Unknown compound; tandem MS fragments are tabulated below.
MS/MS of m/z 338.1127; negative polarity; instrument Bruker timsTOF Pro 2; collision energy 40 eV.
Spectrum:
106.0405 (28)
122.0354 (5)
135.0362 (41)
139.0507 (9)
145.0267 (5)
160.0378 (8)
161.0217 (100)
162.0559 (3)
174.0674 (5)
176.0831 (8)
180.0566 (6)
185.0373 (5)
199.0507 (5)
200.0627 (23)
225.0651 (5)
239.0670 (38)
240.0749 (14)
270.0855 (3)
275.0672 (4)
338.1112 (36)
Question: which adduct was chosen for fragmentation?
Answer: [M-H]-
Question: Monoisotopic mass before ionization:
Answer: 339.1195
Question: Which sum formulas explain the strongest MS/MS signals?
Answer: 240.0749 C11H9F3N3-, 200.0627 C11H7FN3-, 106.0405 C5H4N3-
Question: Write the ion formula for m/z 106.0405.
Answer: C5H4N3-
Question: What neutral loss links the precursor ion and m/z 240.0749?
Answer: C5H6O2
Question: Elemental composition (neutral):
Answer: C16H16F3N3O2
Question: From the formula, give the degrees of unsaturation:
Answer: 9
Question: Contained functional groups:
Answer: amide; benzene ring; pyrazole; trifluoromethyl
Question: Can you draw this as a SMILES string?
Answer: N(C(=O)C1CCOC1)c1cc(C)nn1-c1ccccc1C(F)(F)F
